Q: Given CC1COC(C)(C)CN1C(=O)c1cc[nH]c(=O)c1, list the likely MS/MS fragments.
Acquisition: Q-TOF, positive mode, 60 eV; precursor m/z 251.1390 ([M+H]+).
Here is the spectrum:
76.019  12 = C5H2N+; 77.026  22 = C5H3N+; 77.039  4; 78.035  87 = C5H4N+
91.042  3; 91.055  2; 94.029  13 = C5H4NO+; 95.037  100 = C5H5NO+
96.045  43 = C5H6NO+; 104.049  3; 106.029  9 = C6H4NO+; 106.066  4 = C7H8N+
112.040  4 = C5H6NO2+; 121.040  4 = C6H5N2O+; 122.060  6 = C7H8NO+; 124.040  5 = C6H6NO2+
